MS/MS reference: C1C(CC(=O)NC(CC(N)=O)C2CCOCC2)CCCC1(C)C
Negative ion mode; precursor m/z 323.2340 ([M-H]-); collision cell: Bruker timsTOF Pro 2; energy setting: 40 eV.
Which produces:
Mass  RelativeIntensity  annotation
154.0878  25  C8H12NO2-
168.1395  100  C10H18NO-
234.1847  11  C15H24NO-
264.1956  8  C16H26NO2-
Ion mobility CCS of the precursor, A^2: 186.8
